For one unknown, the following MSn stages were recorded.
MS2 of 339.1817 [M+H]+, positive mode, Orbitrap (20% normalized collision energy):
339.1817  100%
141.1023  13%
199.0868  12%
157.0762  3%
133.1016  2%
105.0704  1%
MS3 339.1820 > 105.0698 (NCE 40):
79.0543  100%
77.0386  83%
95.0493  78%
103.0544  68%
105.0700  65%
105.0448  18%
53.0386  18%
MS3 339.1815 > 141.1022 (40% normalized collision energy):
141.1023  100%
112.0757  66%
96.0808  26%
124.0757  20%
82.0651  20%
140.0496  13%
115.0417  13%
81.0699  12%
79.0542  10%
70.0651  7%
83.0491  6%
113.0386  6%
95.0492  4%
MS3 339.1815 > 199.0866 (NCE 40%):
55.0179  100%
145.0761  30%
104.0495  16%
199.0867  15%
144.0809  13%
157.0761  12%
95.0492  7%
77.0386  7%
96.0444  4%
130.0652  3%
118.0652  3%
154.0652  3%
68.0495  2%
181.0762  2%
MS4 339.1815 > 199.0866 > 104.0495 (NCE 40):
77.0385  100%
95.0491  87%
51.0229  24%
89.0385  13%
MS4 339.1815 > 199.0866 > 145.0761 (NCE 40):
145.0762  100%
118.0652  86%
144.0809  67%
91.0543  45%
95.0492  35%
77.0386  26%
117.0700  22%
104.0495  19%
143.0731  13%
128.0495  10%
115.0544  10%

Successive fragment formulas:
C19H23N4O2+ -(C12H10N2O)-> C7H13N2O+
C19H23N4O2+ -(C7H12N2O)-> C12H11N2O+ -(C5H5NO)-> C7H6N+
C19H23N4O2+ -(C7H12N2O)-> C12H11N2O+ -(C3H2O)-> C9H9N2+
{"formula": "C19H22N4O2", "smiles": "O=C1CC2(CCN(C(=O)CCc3cnn(-c4ccccc4)c3)C2)CN1"}
